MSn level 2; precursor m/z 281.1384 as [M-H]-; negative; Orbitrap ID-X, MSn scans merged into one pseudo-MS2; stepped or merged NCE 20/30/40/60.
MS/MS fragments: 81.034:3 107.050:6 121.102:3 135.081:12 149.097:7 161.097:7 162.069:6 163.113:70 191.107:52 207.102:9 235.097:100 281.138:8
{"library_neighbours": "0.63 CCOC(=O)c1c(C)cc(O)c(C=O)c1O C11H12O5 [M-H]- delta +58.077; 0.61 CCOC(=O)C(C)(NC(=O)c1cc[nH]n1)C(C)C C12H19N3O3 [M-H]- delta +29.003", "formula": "C15H22O5", "precursor_ion": "C15H21O5-", "fragments": "235.097 C13H15O4-; 191.107 C12H15O2-; 163.113 C11H15O-", "smiles": "CCOC(=O)C1C2CCC(=O)C2CC(CC)C1C(=O)O"}
